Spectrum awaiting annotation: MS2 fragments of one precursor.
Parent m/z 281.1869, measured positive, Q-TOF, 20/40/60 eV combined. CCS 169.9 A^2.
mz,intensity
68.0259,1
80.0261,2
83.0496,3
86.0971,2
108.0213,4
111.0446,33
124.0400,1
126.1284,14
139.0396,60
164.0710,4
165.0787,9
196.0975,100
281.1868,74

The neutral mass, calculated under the [M+H]+ assumption, is 281.1869 - 1.0073 = 280.1796 Da.
Within 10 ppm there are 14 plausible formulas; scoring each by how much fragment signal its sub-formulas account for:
C8H24N8OS +0.9 ppm, 79%
C15H24N2O3 +3.3 ppm, 100%
C10H25ClN6O +6.4 ppm, 94%
C9H25N6O2P +7.0 ppm, 80%
C15H24N2O3 is favoured by the fragmentation data (+3.3 ppm; RDBE 5).
Fragments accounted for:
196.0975 C10H14NO3+, loss of piperidine (C5H11N)
165.0787 C9H11NO2+, loss of C6H14NO
139.0396 C7H7O3+, loss of C8H18N2
126.1284 C8H16N+, loss of C7H9NO3
111.0446 C6H7O2+, loss of C9H18N2O
Parts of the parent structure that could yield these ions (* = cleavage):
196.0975 *CC(C)NC(=O)c1ccc(COC)o1
165.0787 *Cc1ccc(C(=O)NC(C)C*)o1
139.0396 *C(=O)c1ccc(COC)o1
126.1284 *C(C)CN1CCCCC1
Final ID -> COCc1ccc(C(=O)NC(C)CN2CCCCC2)o1 | C15H24N2O3
